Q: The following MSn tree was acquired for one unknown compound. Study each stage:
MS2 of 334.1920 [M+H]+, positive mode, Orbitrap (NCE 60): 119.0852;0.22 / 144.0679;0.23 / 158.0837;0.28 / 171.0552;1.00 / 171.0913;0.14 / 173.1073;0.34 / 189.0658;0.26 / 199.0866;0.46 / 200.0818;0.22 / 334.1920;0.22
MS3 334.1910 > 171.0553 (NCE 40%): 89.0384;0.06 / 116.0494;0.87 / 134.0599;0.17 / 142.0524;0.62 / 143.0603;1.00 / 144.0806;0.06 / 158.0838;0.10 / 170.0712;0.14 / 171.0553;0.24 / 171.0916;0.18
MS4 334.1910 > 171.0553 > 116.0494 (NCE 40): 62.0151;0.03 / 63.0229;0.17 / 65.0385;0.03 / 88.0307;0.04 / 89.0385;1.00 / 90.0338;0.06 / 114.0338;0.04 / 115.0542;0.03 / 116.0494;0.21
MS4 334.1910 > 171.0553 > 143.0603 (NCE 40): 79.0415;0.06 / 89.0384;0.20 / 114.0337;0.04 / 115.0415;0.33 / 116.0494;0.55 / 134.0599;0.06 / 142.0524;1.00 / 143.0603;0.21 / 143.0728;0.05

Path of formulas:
C21H24N3O+ -(C11H17N)-> C10H7N2O+ -(C2HNO)-> C8H6N+
C21H24N3O+ -(C11H17N)-> C10H7N2O+ -(CO)-> C9H7N2+
1. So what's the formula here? C21H23N3O
2. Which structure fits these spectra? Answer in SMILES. CCn1cc(-c2ccncc2)cc1C(=O)NCc1cc(C)ccc1C
3. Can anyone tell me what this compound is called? N-[(2,5-DIMETHYLPHENYL)METHYL]-1-ETHYL-4-(PYRIDIN-4-YL)-1H-PYRROLE-2-CARBOXAMIDE
